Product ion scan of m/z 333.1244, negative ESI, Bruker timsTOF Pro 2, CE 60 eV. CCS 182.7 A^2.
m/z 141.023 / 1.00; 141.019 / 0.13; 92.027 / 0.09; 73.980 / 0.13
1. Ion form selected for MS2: [M-H]-
2. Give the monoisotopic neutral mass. 334.1309
3. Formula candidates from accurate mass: C11H20FN6O3P (-0.5 ppm), C15H19ClN6O (+2.4 ppm), C10H25ClFN4O3P (-6.0 ppm), C11H25F2N2O3PS (+7.5 ppm); 64 CHNOPSFCl formulas within 10 ppm
4. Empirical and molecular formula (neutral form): C15H19ClN6O
5. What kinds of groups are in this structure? amide, primary amine, pyrrolidine, imidazole, pyrazole, aryl chloride
6. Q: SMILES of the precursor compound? Cn1cncc1C1CN(C(=O)c2[nH]nc(C3CC3)c2Cl)CC1N
